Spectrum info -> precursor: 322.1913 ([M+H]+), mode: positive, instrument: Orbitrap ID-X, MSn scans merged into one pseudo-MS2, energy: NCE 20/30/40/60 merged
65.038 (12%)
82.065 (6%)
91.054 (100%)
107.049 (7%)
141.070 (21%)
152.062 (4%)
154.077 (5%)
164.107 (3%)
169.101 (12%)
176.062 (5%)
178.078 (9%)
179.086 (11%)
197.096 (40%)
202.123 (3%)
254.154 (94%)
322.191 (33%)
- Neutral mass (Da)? 321.1841
- Candidate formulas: C20H23N3O (-0.3 ppm), C10H21F2N9O (+1.0 ppm), C12H25ClFN7 (-1.2 ppm), C12H27N5O3S (+1.8 ppm), C15H23F4N3 (+3.8 ppm); 8 CHNOPSFCl formulas within 5 ppm
- What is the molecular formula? C20H23N3O
- Determine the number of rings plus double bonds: 11
- Propose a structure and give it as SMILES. c1ccc(COc2cccc(CNCCCn3ccnc3)c2)cc1
